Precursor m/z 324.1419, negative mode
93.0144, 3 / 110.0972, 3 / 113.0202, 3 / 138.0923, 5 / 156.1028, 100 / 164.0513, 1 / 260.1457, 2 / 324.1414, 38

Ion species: [M-H]-. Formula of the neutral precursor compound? C17H21F2NO3. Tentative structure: C1CCN(C(=O)CCc2cc(F)ccc2F)C(CCC(=O)O)C1. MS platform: Bruker timsTOF Pro 2. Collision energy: stepped 20/40/60 eV. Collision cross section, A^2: 186.8.
